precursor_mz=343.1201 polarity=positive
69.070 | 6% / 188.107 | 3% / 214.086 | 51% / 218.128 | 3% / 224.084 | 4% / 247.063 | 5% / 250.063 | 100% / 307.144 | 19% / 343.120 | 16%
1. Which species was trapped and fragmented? [M+H]+
2. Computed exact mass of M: 342.1135
3. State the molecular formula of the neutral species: C19H19ClN2O2
4. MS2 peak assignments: 307.144 C19H19N2O2+; 250.063 C13H13ClNO2+; 247.063 C13H12ClN2O+; 224.084 C12H15ClNO+; 214.086 C13H12NO2+; 69.070 C5H9+
5. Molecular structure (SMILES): O=C(Nc1ccccc1)c1ccc(Cl)c(NC(=O)C2CCCC2)c1
6. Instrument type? Orbitrap ID-X
7. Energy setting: NCE 30
